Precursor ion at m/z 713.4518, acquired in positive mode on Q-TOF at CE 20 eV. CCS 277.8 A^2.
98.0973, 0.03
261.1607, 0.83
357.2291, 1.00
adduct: [2M+H]+
formula: C20H28N4O2
fragments: 357.2291 C20H29N4O2+, 261.1607 C15H21N2O2+
smiles: Cc1n[nH]c(C)c1C1CCCCCN1C(=O)NC1CCCc2occc21
